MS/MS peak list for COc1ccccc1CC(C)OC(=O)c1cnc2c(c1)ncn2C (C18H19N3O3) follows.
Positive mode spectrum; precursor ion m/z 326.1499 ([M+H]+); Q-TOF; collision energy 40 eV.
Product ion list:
# big peaks [>30%]
178.062
# mid-size peaks [5-30%]
132.056 / 134.072 / 192.078
# small peaks [<5%]
93.045
